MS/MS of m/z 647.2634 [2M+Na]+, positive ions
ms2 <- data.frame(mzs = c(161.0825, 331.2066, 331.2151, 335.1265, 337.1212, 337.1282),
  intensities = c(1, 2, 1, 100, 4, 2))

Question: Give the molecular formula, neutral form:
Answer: C12H20N6O2S
Question: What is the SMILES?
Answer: CC(C)c1nc(NS(=O)(=O)c2cnn(C(C)C)c2)n(C)n1
Question: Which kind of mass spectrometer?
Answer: Bruker timsTOF Pro 2
Question: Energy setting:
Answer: 20/40/60 eV combined
Question: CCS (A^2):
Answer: 259.2
